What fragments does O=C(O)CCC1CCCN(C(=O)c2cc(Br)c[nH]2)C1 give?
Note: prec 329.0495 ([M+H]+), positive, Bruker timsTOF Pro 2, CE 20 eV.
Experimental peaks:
-----
140.108 Th / 1.00
158.119 Th / 0.68
329.049 Th / 0.48
171.940 Th / 0.14
311.039 Th / 0.10
96.082 Th / 0.03
-----
